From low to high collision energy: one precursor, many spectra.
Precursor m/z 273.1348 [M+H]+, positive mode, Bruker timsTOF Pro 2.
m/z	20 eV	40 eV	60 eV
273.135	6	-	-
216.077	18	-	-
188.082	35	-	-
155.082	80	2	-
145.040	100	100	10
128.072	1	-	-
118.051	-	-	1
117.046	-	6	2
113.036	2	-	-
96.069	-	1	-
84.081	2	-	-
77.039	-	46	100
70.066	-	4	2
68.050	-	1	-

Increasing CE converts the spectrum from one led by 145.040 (C8H5N2O+) to one led by 77.039 (C6H5+).
1. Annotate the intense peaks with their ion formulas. 216.077 C11H10N3O2+, 188.082 C10H10N3O+, 145.040 C8H5N2O+, 77.039 C6H5+
2. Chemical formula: C14H16N4O2
3. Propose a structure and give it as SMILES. CN(CC(=O)NC1CC1)c1nc(-c2ccccc2)no1
